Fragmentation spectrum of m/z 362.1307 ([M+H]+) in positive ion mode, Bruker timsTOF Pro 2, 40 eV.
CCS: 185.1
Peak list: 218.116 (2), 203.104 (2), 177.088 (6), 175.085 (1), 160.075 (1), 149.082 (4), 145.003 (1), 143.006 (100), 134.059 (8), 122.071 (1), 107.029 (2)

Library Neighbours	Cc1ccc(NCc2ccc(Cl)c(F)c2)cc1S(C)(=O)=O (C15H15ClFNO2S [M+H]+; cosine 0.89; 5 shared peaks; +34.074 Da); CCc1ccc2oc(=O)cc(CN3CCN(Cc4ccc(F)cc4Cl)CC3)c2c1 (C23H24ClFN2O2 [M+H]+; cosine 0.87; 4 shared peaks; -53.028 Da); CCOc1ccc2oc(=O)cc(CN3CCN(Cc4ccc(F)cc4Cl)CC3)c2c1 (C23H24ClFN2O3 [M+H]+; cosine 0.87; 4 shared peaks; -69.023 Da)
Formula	C16H17ClFN7
Fragments	177.088 C7H9N6+; 143.006 C7H5ClF+
Rdbe	11
Groups	tertiary amine, benzene ring, piperazine, pyrimidine, aryl fluoride, aryl chloride
Smiles	Cn1nnc2c(N3CCN(Cc4ccc(F)cc4Cl)CC3)ncnc21
